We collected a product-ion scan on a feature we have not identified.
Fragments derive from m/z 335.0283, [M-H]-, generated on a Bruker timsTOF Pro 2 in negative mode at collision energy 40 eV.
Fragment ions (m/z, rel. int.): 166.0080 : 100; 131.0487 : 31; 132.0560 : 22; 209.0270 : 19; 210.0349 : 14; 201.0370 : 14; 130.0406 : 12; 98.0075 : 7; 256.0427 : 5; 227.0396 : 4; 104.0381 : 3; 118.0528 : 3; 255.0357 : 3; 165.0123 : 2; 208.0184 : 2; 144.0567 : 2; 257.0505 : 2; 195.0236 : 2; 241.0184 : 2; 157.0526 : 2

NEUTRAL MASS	336.0351
PRECURSOR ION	C13H11N4O3S2-
FRAGMENTS	210.0349 C8H8N3O2S-, 166.0080 C6H4N3OS-, 132.0560 C7H6N3-
FORMULA	C13H12N4O3S2
RDBE	10
GROUPS	aniline nitrogen; sulfonamide; benzene ring; thiazole
SMILES	o1nc(-c2cccc(NS(C)(=O)=O)c2)nc1-c1scnc1C
